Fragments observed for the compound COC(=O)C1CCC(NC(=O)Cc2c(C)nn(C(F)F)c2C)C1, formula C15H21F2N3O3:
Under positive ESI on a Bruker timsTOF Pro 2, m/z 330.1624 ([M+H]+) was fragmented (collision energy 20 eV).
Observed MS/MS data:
{"peaks": [[112.0764,34],[144.1025,12],[159.0738,40],[187.0686,100],[298.1360,7],[310.1568,42],[330.1628,70]]}
Ion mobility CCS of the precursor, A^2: 175.6
